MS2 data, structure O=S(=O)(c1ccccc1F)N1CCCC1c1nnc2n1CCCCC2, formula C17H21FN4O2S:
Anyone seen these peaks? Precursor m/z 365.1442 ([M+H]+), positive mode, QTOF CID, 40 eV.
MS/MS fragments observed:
mz            norm. int. %
===========================
95.0293       13
96.0560       7
111.0245      4
138.1032      69
158.9917      93
160.9877      5
164.1177      7
178.1275      5
190.1342      7
228.0496      100
230.0475      7
365.1447      16
